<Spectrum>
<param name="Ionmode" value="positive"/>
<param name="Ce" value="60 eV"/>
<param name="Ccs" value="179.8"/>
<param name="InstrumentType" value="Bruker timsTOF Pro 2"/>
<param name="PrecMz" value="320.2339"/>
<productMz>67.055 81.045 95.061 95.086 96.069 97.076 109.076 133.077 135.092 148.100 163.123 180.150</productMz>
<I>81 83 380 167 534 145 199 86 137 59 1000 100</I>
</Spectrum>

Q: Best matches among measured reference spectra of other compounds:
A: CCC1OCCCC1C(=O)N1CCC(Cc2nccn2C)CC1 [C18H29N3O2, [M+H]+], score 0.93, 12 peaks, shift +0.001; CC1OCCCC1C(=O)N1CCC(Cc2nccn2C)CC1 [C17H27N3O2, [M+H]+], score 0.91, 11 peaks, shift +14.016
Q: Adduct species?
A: [M+H]+
Q: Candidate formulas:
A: C11H29N9S (-0.1 ppm), C18H29N3O2 (+2.0 ppm), C16H34NO3P (-3.2 ppm), C13H30ClN7 (+4.7 ppm), C13H27F2N7 (-9.3 ppm); 10 CHNOPSFCl formulas within 10 ppm
Q: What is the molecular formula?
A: C18H29N3O2
Q: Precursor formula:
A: C18H30N3O2+
Q: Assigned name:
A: 2-cyclohexyl-2-hydroxy-1-{4-[(1-methyl-1H-imidazol-2-yl)methyl]piperidin-1-yl}ethan-1-one
Q: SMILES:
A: Cn1ccnc1CC1CCN(C(=O)C(O)C2CCCCC2)CC1
